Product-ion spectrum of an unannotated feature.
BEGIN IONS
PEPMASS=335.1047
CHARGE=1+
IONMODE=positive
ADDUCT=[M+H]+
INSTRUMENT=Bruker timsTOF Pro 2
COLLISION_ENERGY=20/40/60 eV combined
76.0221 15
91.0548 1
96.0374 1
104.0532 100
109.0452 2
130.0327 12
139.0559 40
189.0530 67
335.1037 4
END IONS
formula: C14H17F3N2O2S
smiles: COc1ccc(C(NC(=O)N2CCSCC2)C(F)(F)F)cc1
